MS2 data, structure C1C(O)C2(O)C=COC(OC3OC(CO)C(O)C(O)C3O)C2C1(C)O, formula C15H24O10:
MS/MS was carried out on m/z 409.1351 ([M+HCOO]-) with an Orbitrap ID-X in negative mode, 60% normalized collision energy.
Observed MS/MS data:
{44.998, 56}, {59.013, 100}, {71.013, 45}, {97.029, 34}, {99.008, 35}, {113.024, 21}, {125.024, 25}, {139.040, 25}
